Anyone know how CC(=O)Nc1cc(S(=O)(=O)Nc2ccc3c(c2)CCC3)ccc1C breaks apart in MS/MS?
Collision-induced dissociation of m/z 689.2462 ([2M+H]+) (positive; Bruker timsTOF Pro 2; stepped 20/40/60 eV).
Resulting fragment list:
large (> 30 %): m/z 132.0808 / 133.0887
medium (5–30 %): m/z 148.0759
small (≤ 5 %): m/z 281.1661
